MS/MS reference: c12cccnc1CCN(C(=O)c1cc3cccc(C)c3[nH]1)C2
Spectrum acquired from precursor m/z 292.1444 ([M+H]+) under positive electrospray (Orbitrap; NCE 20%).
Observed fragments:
# major, 30-100%
292.1442 [C18H18N3O+]
# moderate, 5-30%
135.0914 [C8H11N2+],158.0599 [C10H8NO+],161.0708 [C9H9N2O+]
